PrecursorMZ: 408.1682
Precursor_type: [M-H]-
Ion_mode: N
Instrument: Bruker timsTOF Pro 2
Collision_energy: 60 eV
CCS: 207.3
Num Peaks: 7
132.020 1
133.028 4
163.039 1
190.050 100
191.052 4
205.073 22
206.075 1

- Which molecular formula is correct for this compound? C21H23N5O4
- Structural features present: amide, benzene ring, pyridine, pyrimidine
- Give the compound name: N-{1,3-dimethyl-2,4-dioxo-1H,2H,3H,4H-pyrido[2,3-d]pyrimidin-6-yl}-3-acetamido-3-(4-methylphenyl)propanamide
- Assigned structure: CC(=O)NC(CC(=O)Nc1cnc2c(c1)c(=O)n(C)c(=O)n2C)c1ccc(C)cc1
